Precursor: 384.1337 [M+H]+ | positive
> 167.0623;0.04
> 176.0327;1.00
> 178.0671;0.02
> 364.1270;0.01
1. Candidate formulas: C14H23ClFN3O6 (+1.3 ppm), C18H17F4N3O2 (+1.9 ppm), C10H22ClN9O3S (+2.5 ppm), C11H14F5N9O (+5.9 ppm); 121 CHNOPSFCl formulas within 10 ppm
2. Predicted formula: C18H17F4N3O2
3. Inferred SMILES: CN(C(=O)c1cn(C)cc1C(F)(F)F)C1CCN(c2ccccc2F)C1=O
4. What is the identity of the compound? N-[1-(2-fluorophenyl)-2-oxopyrrolidin-3-yl]-N,1-dimethyl-4-(trifluoromethyl)-1H-pyrrole-3-carboxamide
5. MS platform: Bruker timsTOF Pro 2
6. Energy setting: 40 eV
7. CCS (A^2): 181.3
